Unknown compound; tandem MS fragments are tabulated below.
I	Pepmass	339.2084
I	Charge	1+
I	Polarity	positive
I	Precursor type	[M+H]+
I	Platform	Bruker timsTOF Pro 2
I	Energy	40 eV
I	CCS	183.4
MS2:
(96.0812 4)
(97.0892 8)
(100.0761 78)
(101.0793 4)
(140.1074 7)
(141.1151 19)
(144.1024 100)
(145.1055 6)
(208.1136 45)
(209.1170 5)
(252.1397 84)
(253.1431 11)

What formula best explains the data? C18H27FN2O3
Present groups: alcohol, tertiary amine, benzene ring, piperidine, morpholine, aryl fluoride
What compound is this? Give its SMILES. OC(CN1CCOCC1)CN1CCC(Oc2ccc(F)cc2)CC1
Chemical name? 1-[4-(4-fluorophenoxy)piperidin-1-yl]-3-(morpholin-4-yl)propan-2-ol
